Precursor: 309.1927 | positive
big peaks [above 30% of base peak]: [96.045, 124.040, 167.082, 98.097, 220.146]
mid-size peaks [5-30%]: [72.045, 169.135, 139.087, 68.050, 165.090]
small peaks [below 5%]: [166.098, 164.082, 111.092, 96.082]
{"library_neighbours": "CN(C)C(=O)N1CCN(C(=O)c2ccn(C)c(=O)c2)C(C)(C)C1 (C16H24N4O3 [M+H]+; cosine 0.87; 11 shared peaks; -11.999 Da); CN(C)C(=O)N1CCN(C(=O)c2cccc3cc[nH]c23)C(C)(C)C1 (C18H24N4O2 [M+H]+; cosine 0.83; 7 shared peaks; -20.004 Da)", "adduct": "[M+H]+", "neutral_mass": "308.1848", "formula": "C15H24N4O3", "fragments": "167.082 C8H11N2O2+, 124.040 C6H6NO2+, 96.045 C5H6NO+", "smiles": "Cc1nc(C)c(C(=O)N2CCN(C(=O)N(C)C)CC2(C)C)o1", "instrument": "Bruker timsTOF Pro 2", "collision_energy": "40 eV", "ccs": "167.8"}
